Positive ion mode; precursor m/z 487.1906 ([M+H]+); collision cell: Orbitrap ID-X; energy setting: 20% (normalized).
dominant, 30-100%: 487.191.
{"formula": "C26H26N6O2S"}
